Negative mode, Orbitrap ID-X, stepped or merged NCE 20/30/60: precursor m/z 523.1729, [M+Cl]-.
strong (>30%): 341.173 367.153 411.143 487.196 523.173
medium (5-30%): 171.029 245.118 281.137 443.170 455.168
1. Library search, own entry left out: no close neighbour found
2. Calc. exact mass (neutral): 488.2046
3. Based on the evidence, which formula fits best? C26H32O9
4. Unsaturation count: 11
5. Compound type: Lipids and lipid-like molecules > Steroids and steroid derivatives > Steroid lactones
6. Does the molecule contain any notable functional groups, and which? ester, lactone, ketone, alcohol, methoxy
7. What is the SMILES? C=C1CC2C3(C)C(=C(O)C(=O)C2(C)C2(C(=O)OC)C(=O)C(C)OC(=O)C12C)C(C)(C)C(=O)CC3O
